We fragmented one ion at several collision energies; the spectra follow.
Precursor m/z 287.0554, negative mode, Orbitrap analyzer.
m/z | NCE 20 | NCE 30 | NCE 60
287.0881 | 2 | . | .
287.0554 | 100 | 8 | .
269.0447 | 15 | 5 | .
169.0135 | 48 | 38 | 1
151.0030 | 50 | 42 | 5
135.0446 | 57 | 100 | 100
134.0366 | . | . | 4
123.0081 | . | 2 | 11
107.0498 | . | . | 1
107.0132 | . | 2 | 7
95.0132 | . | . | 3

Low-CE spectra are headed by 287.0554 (C15H11O6-); high-CE spectra are headed by 135.0446 (C8H7O2-).
{"adduct": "[M-H]-", "fragments": "269.0447 C15H9O5-; 151.0030 C7H3O4-; 135.0446 C8H7O2-; 123.0081 C6H3O3-", "formula": "C15H12O6", "class": "Phenylpropanoids and polyketides > Flavonoids", "np_class": "Shikimates and Phenylpropanoids > Flavonoids > Flavanones", "smiles": "O=C1CC(c2ccc(O)c(O)c2)Oc2c1ccc(O)c2O", "name": "Isookanin"}
